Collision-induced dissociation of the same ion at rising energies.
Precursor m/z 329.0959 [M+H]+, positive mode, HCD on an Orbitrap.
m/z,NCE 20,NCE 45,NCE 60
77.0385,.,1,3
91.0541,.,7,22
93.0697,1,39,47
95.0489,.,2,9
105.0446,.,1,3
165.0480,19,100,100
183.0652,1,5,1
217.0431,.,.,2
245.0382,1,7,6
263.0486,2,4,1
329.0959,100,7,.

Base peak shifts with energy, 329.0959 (C17H17N2O3S+) first, then 165.0480 (C8H9N2S+) at the top of the ramp.
For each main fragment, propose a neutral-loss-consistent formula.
165.0480 C8H9N2S+; 93.0697 C7H9+; 91.0541 C7H7+
State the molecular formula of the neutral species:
C17H16N2O3S
What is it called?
N-(6-methyl-1,3-benzothiazol-2-yl)-2-oxohexahydro-2H-3,5-methanocyclopenta[b]furan-7-carboxamide
In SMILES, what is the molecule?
Cc1ccc2nc(NC(=O)C3C4CC5OC(=O)C3C5C4)sc2c1
